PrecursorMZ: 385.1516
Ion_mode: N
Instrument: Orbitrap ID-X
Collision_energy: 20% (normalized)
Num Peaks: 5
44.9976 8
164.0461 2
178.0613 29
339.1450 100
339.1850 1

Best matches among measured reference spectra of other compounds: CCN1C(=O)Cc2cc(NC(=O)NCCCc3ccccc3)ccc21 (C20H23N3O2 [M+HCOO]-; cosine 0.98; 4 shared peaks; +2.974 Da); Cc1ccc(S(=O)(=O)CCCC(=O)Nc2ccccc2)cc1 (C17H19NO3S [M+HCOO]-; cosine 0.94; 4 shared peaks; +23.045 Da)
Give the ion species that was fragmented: [M+HCOO]-
Candidate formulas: C18H20N4O3 (-0.4 ppm), C15H24ClF3N2O (+1.4 ppm), C11H20N10OS (-2.4 ppm), C13H23F3N4OS (-3.1 ppm); 25 CHNOPSFCl formulas within 5 ppm
Which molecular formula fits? C18H20N4O3
SMILES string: c1cc(CCNC(=O)Cn2c(C)nc3onc(C)c3c2=O)ccc1C
What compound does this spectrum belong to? 2-{3,6-DIMETHYL-4-OXO-4H,5H-[1,2]OXAZOLO[5,4-D]PYRIMIDIN-5-YL}-N-[2-(4-METHYLPHENYL)ETHYL]ACETAMIDE
